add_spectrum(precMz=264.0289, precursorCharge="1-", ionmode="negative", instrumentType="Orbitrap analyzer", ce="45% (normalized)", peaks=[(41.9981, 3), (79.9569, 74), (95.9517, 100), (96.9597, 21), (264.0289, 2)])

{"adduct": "[M-H]-", "formula": "C7H11N3O6S", "smiles": "NC(=O)C1CCC2CN1C(=O)N2OS(=O)(=O)O", "name": "Avibactam"}
